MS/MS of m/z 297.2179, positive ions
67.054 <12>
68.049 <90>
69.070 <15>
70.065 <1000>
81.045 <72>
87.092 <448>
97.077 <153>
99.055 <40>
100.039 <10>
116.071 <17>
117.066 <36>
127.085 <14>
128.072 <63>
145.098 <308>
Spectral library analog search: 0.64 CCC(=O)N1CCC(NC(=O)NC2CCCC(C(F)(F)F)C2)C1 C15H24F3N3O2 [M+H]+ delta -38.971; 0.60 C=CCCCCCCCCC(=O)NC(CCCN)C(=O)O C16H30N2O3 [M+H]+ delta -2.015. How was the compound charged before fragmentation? [M+H]+. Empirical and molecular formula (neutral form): C16H28N2O3. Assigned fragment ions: 145.098 C6H13N2O2+, 87.092 C4H11N2+, 70.065 C4H8N+. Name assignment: 2-[(3-methylcyclohexyl)oxy]-N-(1-propanoylpyrrolidin-3-yl)acetamide. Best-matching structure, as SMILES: CCC(=O)N1CCC(NC(=O)COC2CCCC(C)C2)C1. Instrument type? Bruker timsTOF Pro 2. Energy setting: 60 eV. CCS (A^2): 182.2.
